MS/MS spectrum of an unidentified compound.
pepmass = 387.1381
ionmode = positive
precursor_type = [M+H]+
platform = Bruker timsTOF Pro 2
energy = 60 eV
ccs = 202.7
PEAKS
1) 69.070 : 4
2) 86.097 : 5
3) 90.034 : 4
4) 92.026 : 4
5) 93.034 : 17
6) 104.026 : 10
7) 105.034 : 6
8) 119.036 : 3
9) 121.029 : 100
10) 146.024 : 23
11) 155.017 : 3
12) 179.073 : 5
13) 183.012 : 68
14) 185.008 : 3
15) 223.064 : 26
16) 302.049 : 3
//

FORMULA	C20H22N2O4S
SMILES	CS(=O)(=O)c1ccc(C(=O)Nc2ccccc2C(=O)NC2CCCC2)cc1
